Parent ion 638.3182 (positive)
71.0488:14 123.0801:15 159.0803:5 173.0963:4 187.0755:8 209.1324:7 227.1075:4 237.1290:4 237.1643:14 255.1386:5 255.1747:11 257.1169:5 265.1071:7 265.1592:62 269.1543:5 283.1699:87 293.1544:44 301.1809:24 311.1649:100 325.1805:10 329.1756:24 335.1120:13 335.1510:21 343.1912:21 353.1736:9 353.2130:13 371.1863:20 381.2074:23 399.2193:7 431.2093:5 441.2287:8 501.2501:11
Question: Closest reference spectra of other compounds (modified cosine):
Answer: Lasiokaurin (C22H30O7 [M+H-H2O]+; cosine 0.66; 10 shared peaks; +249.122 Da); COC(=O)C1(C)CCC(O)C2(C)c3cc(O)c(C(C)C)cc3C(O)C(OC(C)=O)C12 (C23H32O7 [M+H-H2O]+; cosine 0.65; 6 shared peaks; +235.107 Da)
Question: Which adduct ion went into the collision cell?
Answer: [M+NH4]+
Question: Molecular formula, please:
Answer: C32H44O12
Question: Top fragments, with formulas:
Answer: 501.2501 C28H37O8+, 441.2287 C26H33O6+, 71.0488 C4H7O+
Question: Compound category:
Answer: Lipids and lipid-like molecules > Prenol lipids > Diterpenoids
Question: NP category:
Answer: Terpenoids / Diterpenoids / Jatrophane diterpenoids
Question: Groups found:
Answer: ester, ketone
Question: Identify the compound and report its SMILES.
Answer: C1(OC(C)=O)C(=C)C(OC(C)=O)C2C(OC(C)=O)C(C)CC2(OC(C)=O)C(=O)C(C)C=CC(C)(C)C(=O)C1OC(=O)C(C)C
Question: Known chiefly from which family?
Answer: Euphorbiaceae
Question: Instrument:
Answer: Orbitrap ID-X
Question: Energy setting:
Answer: 20% (normalized)
